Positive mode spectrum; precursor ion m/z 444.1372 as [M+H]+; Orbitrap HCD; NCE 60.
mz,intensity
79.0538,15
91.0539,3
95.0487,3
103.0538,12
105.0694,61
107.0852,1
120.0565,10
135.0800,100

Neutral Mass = 443.1304
Precursor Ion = C25H22N3O3S+
Fragments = 135.0800 C9H11O+, 105.0694 C8H9+, 79.0538 C6H7+
Diagnostic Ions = 91.0539 = benzyl/tropylium
Formula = C25H21N3O3S
Rdbe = 17
Groups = methoxy; benzene ring; pyridine; thiophene; pyrimidine
Smiles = COc1ccc(CCn2c(-c3cccs3)nc3c(c(=O)c4ccccc4n3C)c2=O)cc1
